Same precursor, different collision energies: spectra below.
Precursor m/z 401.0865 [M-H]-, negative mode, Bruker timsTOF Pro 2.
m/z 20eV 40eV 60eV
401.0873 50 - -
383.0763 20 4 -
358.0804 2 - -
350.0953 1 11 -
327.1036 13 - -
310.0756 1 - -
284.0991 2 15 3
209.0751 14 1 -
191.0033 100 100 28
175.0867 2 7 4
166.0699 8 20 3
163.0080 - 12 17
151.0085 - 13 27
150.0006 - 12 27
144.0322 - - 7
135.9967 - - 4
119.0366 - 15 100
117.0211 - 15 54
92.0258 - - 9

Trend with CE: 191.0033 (C7H3N4OS-) dominant early, 119.0366 (C5H3N4-) dominant late.
Q: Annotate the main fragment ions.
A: 383.0763 C17H15N6OS2-; 209.0751 C10H13N2OS-; 191.0033 C7H3N4OS-; 166.0699 C9H12NS-; 163.0080 C6H3N4S-; 151.0085 C5H3N4S-; 150.0006 C7H4NOS-; 119.0366 C5H3N4-
Q: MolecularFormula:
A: C17H18N6O2S2
Q: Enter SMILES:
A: CC1CCc2c(sc(NC(=O)CSc3ncnc4[nH]cnc34)c2C(N)=O)C1
